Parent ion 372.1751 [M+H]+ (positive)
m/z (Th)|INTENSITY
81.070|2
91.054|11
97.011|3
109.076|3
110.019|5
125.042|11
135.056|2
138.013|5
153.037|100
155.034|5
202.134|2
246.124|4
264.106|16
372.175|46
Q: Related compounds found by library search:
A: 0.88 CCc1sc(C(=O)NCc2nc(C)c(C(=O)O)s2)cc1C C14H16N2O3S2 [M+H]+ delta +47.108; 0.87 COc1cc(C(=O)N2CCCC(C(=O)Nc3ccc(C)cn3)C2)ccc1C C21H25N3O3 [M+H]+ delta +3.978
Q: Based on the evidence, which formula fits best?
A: C20H25N3O2S
Q: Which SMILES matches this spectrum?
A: Cc1ccc(NC(=O)C2CCCN(C(=O)c3ccc(C(C)C)s3)C2)nc1
Q: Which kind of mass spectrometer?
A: Bruker timsTOF Pro 2
Q: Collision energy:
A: 20/40/60 eV combined
Q: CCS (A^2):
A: 193.1
